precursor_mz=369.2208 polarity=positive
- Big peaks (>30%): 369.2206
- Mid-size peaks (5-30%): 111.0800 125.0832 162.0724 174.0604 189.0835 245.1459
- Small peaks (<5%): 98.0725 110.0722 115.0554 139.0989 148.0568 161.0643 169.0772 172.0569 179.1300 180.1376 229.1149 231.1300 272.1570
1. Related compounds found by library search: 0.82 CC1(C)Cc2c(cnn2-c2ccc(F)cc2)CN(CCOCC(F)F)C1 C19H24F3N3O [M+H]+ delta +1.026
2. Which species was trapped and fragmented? [M+H]+
3. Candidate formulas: C11H28N8O6 (+0.9 ppm), C18H34ClFO4 (+1.5 ppm), C20H25FN6 (+2.9 ppm), C19H29FN2O4 (+6.5 ppm), C17H31F3N2OS (+7.1 ppm); 45 CHNOPSFCl formulas within 10 ppm
4. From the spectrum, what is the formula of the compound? C20H25FN6
5. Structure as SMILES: c1(-n2ncc3c2CC(C)(C)CN(Cc2n[nH]c(CC)n2)C3)ccc(F)cc1
6. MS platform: Bruker timsTOF Pro 2
7. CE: 20/40/60 eV combined
8. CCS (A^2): 192.0
